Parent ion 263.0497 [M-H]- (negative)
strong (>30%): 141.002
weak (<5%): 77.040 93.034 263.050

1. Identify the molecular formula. C12H12N2O3S
2. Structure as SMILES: Cc1ccc(NS(=O)(=O)c2ccccc2)c(O)n1
3. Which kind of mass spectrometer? Bruker timsTOF Pro 2
4. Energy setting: 20 eV
5. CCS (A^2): 155.4
